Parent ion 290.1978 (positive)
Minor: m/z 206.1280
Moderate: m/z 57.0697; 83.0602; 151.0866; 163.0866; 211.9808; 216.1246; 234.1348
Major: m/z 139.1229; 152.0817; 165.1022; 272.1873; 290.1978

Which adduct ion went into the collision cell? [M+H]+. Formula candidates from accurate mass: C15H23N5O (+0.9 ppm), C15H31NS2 (+2.5 ppm), C12H24FN5O2 (-3.0 ppm), C13H28N3O2P (-4.8 ppm). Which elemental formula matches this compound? C15H23N5O. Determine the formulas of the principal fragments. 272.1873 C15H22N5+, 152.0817 C7H10N3O+, 139.1229 C8H15N2+. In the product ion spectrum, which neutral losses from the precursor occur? H2O (water) to 272.1873. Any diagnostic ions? 57.0697 = butyl cation. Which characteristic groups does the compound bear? amide; pyrazole. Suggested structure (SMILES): CCc1[nH]nc(NC(=O)c2cc(C(C)(C)C)nn2C)c1C. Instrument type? Orbitrap ID-X. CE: NCE 30.
